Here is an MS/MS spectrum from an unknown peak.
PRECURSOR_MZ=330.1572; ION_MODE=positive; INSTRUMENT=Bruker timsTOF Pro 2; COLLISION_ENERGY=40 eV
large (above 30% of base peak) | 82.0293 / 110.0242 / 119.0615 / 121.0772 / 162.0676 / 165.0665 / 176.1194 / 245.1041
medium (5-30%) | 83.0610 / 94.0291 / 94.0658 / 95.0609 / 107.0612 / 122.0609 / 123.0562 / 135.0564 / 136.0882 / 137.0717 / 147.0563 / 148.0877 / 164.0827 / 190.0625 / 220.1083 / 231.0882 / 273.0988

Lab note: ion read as [M+H]+, so M = 330.1572 - 1.0073 = 329.1499 Da.
Exam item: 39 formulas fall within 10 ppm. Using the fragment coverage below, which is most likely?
C13H20FN5O4 0.0 ppm, 86%
C14H24N3O4P -1.6 ppm, 86%
C16H19N5O3 +3.4 ppm, 100%
C11H20ClN9O +6.0 ppm, 100%
C10H20N9O2P +6.6 ppm, 100%
Rather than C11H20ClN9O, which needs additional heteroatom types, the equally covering C16H19N5O3 is selected (+3.4 ppm, RDBE 10).
Observed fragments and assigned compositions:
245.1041 C12H13N4O2+, loss of C4H7NO
176.1194 C10H14N3+, loss of C6H6N2O3
162.0676 C8H8N3O+, loss of C8H12N2O2
121.0772 C7H9N2+, loss of C9H11N3O3
119.0615 C7H7N2+, loss of C9H13N3O3
110.0242 C5H4NO2+, loss of C11H16N4O
82.0293 C4H4NO+, loss of C12H16N4O2
Cleaved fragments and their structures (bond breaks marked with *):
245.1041 *C(=O)NC1CC(=O)N(C2CC2)C1c1ccnn1C
162.0676 *C1CC(=O)N(*)C1c1ccnn1C
110.0242 *C(=O)c1cc(C)no1
82.0293 *c1cc(C)no1
Structure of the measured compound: N-[(2R,3R)-1-cyclopropyl-2-(1-methyl-1H-pyrazol-5-yl)-5-oxopyrrolidin-3-yl]-3-methyl-1,2-oxazole-5-carboxamide, C16H19N5O3, Cc1cc(C(=O)NC2CC(=O)N(C3CC3)C2c2ccnn2C)on1.
FYI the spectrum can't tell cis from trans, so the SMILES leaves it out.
